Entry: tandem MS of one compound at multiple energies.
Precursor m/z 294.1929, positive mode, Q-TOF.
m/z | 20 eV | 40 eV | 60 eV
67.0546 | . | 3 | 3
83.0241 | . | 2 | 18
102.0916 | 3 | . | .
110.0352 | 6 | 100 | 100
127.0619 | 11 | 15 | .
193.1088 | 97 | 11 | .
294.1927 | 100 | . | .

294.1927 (C14H24N5O2+) dominates at low energy and 110.0352 (C4H4N3O+) at high energy.
adduct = [M+H]+
fragments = 193.1088 C9H13N4O+, 127.0619 C4H7N4O+, 110.0352 C4H4N3O+
formula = C14H23N5O2
smiles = COC1CCN(C2CCCC2NC(=O)c2cnn(C)n2)C1
